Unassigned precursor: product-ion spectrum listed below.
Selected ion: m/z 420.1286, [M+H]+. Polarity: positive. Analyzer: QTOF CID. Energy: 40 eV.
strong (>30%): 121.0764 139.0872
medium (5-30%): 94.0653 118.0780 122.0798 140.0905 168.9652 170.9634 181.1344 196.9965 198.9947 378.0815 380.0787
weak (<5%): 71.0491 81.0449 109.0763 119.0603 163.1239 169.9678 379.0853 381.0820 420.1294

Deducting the [M+H]+ adduct from the precursor gives 420.1286 - 1.0073 = 419.1213 Da.
The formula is C20H26BrN3O2 (+1.2 ppm, RDBE 9).
MS2 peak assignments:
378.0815 C17H21BrN3O2+, loss of propene (C3H6)
196.9965 C9H10Br+, loss of C11H17N3O2
168.9652 C7H6Br+, loss of C13H21N3O2
139.0872 C7H11N2O+, loss of C13H16BrNO
121.0764 C7H9N2+, loss of C13H18BrNO2
Q: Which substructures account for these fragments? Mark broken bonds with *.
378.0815 *n1cc(C2OCCC2C(=O)NC(C)Cc2ccc(Br)cc2)cn1
196.9965 *C(C)Cc1ccc(Br)cc1
168.9652 *Cc1ccc(Br)cc1
139.0872 *OC(*)c1cnn(C(C)C)c1
Confirmed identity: (2S,3S)-N-[1-(4-bromophenyl)propan-2-yl]-2-[1-(propan-2-yl)-1H-pyrazol-4-yl]oxolane-3-carboxamide, C20H26BrN3O2, O=C(NC(C)Cc1ccc(Br)cc1)C1CCOC1c1cnn(C(C)C)c1
